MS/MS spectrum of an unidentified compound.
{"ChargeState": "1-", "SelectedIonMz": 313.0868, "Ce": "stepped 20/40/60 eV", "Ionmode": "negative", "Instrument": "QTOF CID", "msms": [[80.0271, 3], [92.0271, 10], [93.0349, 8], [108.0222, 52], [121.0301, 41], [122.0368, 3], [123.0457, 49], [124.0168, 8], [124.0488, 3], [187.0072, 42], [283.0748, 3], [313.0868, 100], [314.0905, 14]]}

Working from [M-H]-: M = 313.0868 + 1.0073 = 314.0941 Da.
Accurate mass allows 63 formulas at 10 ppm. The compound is C13H18N2O5S (+1.4 ppm, 6 rings plus double bonds).
Peak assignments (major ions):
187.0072 C7H7O4S-, loss of C6H10N2O
123.0457 C7H7O2-, loss of C6H10N2O3S
121.0301 C7H5O2-, loss of C6H12N2O3S
108.0222 C6H4O2-, loss of C7H13N2O3S
93.0349 C6H5O-, loss of C7H12N2O4S
92.0271 C6H4O-, loss of C7H13N2O4S
80.0271 C5H4O-, loss of C8H13N2O4S
Spectrum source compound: COc1cccc(O)c1S(=O)(=O)N1CC(NC2COC2)C1, C13H18N2O5S.
